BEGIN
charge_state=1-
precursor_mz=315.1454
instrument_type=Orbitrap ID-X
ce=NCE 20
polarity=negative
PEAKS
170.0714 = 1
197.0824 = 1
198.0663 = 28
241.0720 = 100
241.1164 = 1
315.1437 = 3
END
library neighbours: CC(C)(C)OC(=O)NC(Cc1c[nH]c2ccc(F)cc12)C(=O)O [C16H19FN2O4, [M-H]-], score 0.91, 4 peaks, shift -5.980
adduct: [M-H]-
neutral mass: 316.1535
candidate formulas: C13H24ClF3N2O (-0.8 ppm), C16H20N4O3 (-2.7 ppm), C15H28Cl2F2 (-3.0 ppm); 20 CHNOPSFCl formulas within 5 ppm
formula: C16H20N4O3
precursor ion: C16H19N4O3-
smiles: CC1Nc2cc(C#N)ccc2NC(=O)C1NC(=O)OC(C)(C)C
